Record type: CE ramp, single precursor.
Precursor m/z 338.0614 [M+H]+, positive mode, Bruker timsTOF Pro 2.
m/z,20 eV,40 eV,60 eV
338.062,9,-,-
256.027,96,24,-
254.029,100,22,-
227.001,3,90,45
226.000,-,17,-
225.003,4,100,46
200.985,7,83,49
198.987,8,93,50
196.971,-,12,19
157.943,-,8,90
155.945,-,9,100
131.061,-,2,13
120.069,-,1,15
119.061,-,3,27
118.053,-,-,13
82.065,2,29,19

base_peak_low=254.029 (C10H13BrN3+); base_peak_high=155.945 (C5H3BrN+)
fragments	254.029 C10H13BrN3+, 226.000 C8H9BrN3+, 225.003 C9H10BrN2+, 198.987 C7H8BrN2+, 196.971 C7H6BrN2+, 155.945 C5H3BrN+, 131.061 C8H7N2+, 120.069 C7H8N2+
formula	C13H16BrN5O
name	1-(5-bromopyridin-2-yl)-4-[(3-methyl-1,2,4-oxadiazol-5-yl)methyl]piperazine
smiles	Cc1noc(CN2CCN(c3ccc(Br)cn3)CC2)n1
